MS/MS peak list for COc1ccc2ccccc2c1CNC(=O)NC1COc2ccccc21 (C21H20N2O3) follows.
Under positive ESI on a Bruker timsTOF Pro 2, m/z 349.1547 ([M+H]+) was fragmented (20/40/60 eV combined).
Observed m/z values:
mz | 91.055 | 115.055 | 119.050 | 128.063 | 141.071 | 143.086 | 144.057 | 159.081 | 171.081
I | 11 | 13 | 10 | 4 | 58 | 3 | 3 | 5 | 100
label | C7H7+ | C9H7+ | C8H7O+ | C10H8+ | C11H9+ | C11H11+ | C10H8O+ | C11H11O+ | C12H11O+
CCS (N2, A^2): 175.1
